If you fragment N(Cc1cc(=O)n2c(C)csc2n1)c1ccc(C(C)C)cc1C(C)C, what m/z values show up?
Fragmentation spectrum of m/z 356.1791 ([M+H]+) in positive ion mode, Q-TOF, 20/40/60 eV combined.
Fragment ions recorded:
120.0811 29
158.0605 9
162.1283 100 C11H16N+
177.1517 20 C12H19N+
200.1075 13
242.1544 13
314.1319 21 C17H20N3OS+
356.1792 60 C20H26N3OS+
CCS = 194.8
